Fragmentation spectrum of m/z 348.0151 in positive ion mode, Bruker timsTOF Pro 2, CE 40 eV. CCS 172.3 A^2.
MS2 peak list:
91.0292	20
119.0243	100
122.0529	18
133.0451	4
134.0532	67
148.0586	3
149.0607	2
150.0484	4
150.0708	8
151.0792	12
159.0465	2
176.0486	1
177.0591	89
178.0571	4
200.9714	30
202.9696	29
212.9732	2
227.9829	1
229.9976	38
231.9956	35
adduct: [M+H]+
formula: C15H11BrFN3O
smiles: N#Cc1ccc(C(=O)N2CCc3c(Br)ccc(F)c3C2)[nH]1
